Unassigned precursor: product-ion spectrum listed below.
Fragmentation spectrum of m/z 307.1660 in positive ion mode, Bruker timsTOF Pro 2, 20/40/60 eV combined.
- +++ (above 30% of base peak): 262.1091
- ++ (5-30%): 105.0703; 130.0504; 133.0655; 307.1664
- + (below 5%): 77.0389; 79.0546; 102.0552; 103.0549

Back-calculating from [M+H]+, 307.1660 - 1.0073 yields a neutral mass of 306.1587 Da.
Got 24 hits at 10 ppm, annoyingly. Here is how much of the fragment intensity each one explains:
C16H22N2O4 +2.5 ppm, 100%
C14H24F2N2OS +3.2 ppm, 82%
C10H23N6O3P +5.9 ppm, 82%
Of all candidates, C16H22N2O4 explains the product ions best (+2.5 ppm, RDBE 7).
Here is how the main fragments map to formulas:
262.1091 C14H16NO4+, loss of dimethylamine or ethylamine (C2H7N)
133.0655 C9H9O+, loss of C7H14N2O3
130.0504 C5H8NO3+, loss of C11H15NO
105.0703 C8H9+, loss of C8H14N2O4
Substructures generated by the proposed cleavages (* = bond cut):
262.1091 *CCN(CC(=O)O)C(=O)C1CCOc2ccccc21
133.0655 *C1CCOc2ccccc21
130.0504 *CCN(CC(=O)O)C(*)=O
Final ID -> c1cccc2c1C(C(=O)N(CCN(C)C)CC(=O)O)CCO2 | C16H22N2O4
